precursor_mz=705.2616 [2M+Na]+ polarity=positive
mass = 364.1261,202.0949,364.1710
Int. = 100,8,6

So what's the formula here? C16H18F3N3O2. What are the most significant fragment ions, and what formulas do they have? 202.0949 C9H13N3NaO+. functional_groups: amide; benzene ring; pyrazole; trifluoromethyl. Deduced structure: CC(Oc1ccccc1C(F)(F)F)C(=O)N(C)Cc1cnn(C)c1. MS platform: Bruker timsTOF Pro 2. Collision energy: 40 eV. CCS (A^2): 238.8.
